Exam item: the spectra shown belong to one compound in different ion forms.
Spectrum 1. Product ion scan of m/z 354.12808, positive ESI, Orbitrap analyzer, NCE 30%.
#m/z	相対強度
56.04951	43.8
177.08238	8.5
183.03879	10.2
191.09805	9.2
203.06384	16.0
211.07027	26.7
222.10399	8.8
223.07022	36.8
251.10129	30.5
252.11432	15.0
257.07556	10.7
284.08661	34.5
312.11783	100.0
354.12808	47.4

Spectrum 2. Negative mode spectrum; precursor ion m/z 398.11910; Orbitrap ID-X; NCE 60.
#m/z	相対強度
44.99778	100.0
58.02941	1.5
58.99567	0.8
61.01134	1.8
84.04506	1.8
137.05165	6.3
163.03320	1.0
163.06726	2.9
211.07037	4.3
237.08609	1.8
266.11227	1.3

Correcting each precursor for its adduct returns 353.1208 from 354.12808 as [M+H]+; 353.1209 from 398.11910 as [M+HCOO]-.
{"formula": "C16H20FN3O3S", "fragments": "from the [M+H]+ precursor, 312.11783 C14H19FN3O2S+, 284.08661 C12H15FN3O2S+, 251.10129 C13H16FN2S+, 223.07022 C11H12FN2S+, 56.04951 C3H6N+", "smiles": "CC(=O)NCC1CN(c2ccc(N3CCSCC3)c(F)c2)C(=O)O1", "name": "Sutezolid"}
